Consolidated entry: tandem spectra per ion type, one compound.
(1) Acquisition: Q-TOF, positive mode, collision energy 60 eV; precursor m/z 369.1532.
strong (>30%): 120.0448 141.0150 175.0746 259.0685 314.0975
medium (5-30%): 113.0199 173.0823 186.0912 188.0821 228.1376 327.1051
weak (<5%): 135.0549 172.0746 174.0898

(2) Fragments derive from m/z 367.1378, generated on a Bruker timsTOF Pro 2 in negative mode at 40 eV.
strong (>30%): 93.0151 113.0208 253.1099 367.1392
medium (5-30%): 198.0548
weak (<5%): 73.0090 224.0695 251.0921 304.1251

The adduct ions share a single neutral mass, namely 368.1459 from 369.1532 as [M+H]+, 368.1451 from 367.1378 as [M-H]-.
{"formula": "C20H18F2N4O", "fragments": "from the [M+H]+ precursor, 327.1051 C17H13F2N4O+, 314.0975 C16H12F2N4O+, 141.0150 C7H3F2O+, 120.0448 C7H6NO+, 113.0199 C6H3F2+", "smiles": "O=C(Nc1ccc(-c2nnc3n2CCCCC3)cc1)c1cc(F)cc(F)c1"}
